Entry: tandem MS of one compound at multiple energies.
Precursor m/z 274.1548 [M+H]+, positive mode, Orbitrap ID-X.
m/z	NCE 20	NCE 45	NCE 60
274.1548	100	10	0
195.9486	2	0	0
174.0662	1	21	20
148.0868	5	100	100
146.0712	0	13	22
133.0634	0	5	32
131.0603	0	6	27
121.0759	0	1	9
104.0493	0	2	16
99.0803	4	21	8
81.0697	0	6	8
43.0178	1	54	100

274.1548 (C15H20N3O2+) dominates at low energy and 43.0178 (C2H3O+) at high energy.
FRAGMENTS	174.0662 C9H8N3O+; 148.0868 C8H10N3+; 146.0712 C8H8N3+; 133.0634 C7H7N3+; 131.0603 C8H7N2+; 99.0803 C6H11O+; 43.0178 C2H3O+
FORMULA	C15H19N3O2
SMILES	Cc1cc(NC(=O)C2OC(C)CC2C)cc2[nH]ncc12
